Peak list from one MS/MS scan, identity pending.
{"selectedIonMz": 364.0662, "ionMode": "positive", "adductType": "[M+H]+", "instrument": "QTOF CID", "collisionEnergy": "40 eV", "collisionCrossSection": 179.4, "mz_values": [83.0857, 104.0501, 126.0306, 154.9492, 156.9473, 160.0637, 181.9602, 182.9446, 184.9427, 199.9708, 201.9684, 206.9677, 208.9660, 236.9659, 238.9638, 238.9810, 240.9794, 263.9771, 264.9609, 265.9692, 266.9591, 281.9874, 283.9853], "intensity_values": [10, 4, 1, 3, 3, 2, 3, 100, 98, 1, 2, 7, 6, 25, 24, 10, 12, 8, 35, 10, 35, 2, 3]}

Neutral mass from [M+H]+: 364.0662 - 1.0073 = 363.0589 Da.
The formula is C16H18BrN3O2 (+1.9 ppm, RDBE 9).
Main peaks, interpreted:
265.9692 C10H7BrN2O2+, loss of C6H12N
264.9609 C10H6BrN2O2+, loss of C6H13N
263.9771 C10H7BrN3O+, loss of C6H12O
238.9810 C9H8BrN2O+, loss of C7H11NO
236.9659 C9H6BrN2O+, loss of C7H13NO
83.0857 C6H11+, loss of C10H8BrN3O2
So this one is 2-[5-(2-bromophenyl)-1,2,4-oxadiazol-3-yl]-N-cyclohexylacetamide, C16H18BrN3O2, with SMILES O=C(Cc1noc(-c2ccccc2Br)n1)NC1CCCCC1.
